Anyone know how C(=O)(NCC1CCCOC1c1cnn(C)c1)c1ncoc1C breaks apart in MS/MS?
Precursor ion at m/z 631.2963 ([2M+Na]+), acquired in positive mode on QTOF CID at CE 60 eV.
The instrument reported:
137.0706 47 C7H9N2O+
144.0631 10
152.0713 8 C8H10NO2+
154.0976 32 C7H12N3O+
155.0824 10
164.0686 100 C7H11NNaO2+
298.1164 10 C14H17N3NaO3+
CCS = 239.0
